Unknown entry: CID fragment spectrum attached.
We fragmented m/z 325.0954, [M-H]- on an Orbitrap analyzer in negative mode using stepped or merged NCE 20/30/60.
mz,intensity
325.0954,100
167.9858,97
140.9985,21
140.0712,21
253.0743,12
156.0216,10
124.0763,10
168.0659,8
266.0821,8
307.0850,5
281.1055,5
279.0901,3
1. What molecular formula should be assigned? C15H19ClN2O4
2. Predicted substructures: carboxylic acid, amide, methoxy, tertiary amine, benzene ring, pyrrolidine, aryl chloride
3. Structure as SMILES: COc1ccc(NC(=O)CN2CCCC2(C)C(=O)O)cc1Cl
